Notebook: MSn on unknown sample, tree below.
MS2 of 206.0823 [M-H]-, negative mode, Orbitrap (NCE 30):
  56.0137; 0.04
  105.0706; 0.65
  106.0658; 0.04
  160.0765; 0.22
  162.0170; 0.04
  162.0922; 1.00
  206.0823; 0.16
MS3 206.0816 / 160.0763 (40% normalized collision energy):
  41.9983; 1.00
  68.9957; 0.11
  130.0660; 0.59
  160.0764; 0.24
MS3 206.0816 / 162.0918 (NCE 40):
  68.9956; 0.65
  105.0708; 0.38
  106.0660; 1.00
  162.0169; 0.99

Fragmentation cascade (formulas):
C11H12NO3-, minus CH2O2 gives C10H10NO-
C11H12NO3-, minus CO2 gives C10H12NO-
{"formula": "C11H13NO3", "smiles": "Cc1cc(C)cc(C(=O)NCC(=O)O)c1", "name": "3,5-dimethylbenzoic acid glycine"}
